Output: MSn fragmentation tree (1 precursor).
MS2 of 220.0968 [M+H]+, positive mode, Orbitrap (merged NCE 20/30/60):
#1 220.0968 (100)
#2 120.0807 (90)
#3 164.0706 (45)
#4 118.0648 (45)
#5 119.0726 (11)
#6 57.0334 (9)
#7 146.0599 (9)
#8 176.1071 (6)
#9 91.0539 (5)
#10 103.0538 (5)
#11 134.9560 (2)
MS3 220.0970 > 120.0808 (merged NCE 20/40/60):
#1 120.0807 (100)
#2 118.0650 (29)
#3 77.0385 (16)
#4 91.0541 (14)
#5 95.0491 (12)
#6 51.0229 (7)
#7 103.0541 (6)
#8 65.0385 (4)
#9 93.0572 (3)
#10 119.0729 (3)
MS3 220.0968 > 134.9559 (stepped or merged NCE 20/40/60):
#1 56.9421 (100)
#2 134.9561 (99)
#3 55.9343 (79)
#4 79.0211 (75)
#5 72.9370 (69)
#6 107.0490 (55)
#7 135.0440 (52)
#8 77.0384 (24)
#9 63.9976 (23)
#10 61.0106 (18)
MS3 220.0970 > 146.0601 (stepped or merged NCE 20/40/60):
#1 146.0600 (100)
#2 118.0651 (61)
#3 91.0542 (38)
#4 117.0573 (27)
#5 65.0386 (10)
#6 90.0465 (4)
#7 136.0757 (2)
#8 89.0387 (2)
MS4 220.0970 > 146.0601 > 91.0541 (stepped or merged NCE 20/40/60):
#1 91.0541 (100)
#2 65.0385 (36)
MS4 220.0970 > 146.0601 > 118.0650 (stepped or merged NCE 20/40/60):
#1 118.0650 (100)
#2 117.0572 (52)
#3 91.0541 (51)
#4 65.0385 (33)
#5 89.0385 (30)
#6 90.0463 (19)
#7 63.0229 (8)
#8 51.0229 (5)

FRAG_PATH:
C12H14NO3+ -(C4H4O3)-> C8H10N+
C12H14NO3+ -(C3H6O2)-> C9H8NO+ -(C2HNO)-> C7H7+
C12H14NO3+ -(C3H6O2)-> C9H8NO+ -(CO)-> C8H8N+
Question: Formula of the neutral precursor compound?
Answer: C12H13NO3
Question: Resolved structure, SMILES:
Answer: CCC(=O)N1CCc2cc(C(=O)O)ccc21
